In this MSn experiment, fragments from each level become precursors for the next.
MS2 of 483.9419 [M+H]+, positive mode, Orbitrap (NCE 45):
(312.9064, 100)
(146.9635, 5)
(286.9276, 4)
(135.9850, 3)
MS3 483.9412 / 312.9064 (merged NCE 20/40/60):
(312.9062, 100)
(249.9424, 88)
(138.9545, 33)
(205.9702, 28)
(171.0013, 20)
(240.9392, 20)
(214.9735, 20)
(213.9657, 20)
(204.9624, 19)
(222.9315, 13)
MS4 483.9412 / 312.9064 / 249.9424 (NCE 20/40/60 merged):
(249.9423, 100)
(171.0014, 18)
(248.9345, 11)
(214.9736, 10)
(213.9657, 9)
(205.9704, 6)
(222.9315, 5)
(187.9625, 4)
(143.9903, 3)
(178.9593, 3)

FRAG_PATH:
C18H12Cl2N3O3S3+, minus C7H9NO2S gives C11H3Cl2N2OS2+, minus CClO gives C10H3ClN2S2+
- Identify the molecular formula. C18H11Cl2N3O3S3
- Which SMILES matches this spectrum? Clc1cncc(Cl)c1Sc1sc(C(=O)Nc2ccc(S(C)(=O)=O)cc2)cc1C#N
